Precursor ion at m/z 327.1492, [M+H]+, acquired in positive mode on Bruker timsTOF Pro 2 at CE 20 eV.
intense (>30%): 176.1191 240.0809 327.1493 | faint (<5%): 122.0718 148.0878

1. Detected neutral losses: C4H9NO (morpholine) to 240.0809
2. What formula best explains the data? C14H22N4O3S
3. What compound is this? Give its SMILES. Cc1ccnc(N2CCCC(S(=O)(=O)N3CCOCC3)C2)n1
